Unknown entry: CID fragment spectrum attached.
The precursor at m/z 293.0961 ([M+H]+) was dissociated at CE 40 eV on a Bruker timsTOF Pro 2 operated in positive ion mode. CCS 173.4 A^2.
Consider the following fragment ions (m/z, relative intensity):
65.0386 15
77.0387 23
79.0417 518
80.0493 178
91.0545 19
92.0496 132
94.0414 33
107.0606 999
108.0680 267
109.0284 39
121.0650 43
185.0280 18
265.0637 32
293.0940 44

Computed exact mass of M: 292.0882
Best-matching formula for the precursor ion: C14H17N2O3S+
Major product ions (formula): 265.0637 C12H13N2O3S+, 121.0650 C8H9O+, 108.0680 C6H8N2+, 107.0606 C6H7N2+, 94.0414 C6H6O+, 92.0496 C6H6N+, 80.0493 C5H6N+, 79.0417 C5H5N+
What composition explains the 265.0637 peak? C12H13N2O3S+
In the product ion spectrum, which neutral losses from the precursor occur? C2H4 (ethylene) to 265.0637
Notable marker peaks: 77.0387 = phenyl
Predicted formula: C14H16N2O3S
DBE: 8
Substructures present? sulfonamide, benzene ring, pyridine
Which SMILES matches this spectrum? CCOc1ccc(S(=O)(=O)NCc2cccnc2)cc1
